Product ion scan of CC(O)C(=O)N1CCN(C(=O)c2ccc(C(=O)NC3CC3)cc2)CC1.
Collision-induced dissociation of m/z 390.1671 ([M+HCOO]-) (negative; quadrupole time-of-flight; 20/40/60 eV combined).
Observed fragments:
(344.161, 1.00) (C18H22N3O4-),
(272.140, 0.82) (C15H18N3O2-),
(160.077, 0.19) (C10H10NO-),
(204.066, 0.07),
(189.104, 0.05) (C11H13N2O-),
(114.056, 0.04) (C5H8NO2-)
CCS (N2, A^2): 194.7
